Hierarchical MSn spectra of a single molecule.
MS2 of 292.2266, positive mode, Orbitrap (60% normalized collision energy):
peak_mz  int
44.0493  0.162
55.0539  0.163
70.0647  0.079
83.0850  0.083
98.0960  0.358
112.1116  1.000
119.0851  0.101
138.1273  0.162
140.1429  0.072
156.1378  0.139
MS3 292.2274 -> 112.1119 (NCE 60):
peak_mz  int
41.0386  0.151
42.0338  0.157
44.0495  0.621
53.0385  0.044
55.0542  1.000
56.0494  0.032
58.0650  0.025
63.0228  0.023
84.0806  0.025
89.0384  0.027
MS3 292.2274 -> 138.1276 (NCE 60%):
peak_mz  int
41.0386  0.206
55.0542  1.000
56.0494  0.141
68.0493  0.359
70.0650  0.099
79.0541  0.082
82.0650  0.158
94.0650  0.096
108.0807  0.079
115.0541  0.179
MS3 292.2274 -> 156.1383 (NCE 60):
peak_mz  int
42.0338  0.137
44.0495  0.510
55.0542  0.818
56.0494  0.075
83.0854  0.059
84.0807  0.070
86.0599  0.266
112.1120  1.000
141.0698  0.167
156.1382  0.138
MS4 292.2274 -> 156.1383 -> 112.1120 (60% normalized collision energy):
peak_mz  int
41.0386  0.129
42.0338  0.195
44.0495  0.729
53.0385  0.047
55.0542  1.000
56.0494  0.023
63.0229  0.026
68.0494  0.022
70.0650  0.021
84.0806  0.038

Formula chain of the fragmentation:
C18H30NO2+ -(C11H16O2)-> C7H14N+
C18H30NO2+ -(C9H14O2)-> C9H16N+
C18H30NO2+ -(C9H12O)-> C9H18NO+ -(C2H4O)-> C7H14N+
Q: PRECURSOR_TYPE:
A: [M+H]+
Q: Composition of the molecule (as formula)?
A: C18H29NO2
Q: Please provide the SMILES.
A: Cc1cc(C)c(C)c(OCC(O)CN2CCCCC2C)c1
